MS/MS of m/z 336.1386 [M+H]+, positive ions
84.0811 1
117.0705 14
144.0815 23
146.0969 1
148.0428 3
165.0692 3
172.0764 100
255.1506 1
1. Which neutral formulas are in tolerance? C16H21N3O3S (+2.9 ppm), C12H21N3O8 (-4.6 ppm), C10H21ClF3N5O2 (-6.8 ppm); 58 CHNOPSFCl formulas within 10 ppm
2. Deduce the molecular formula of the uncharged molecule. C16H21N3O3S
3. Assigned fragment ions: 172.0764 C11H10NO+; 144.0815 C10H10N+
4. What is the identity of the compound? [1-(4,5-dimethyl-1H-indole-2-carbonyl)pyrrolidin-2-yl]methanesulfonamide
5. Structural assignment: Cc1ccc2[nH]c(C(=O)N3CCCC3CS(N)(=O)=O)cc2c1C
6. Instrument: Bruker timsTOF Pro 2
7. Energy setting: 40 eV
8. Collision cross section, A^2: 179.9
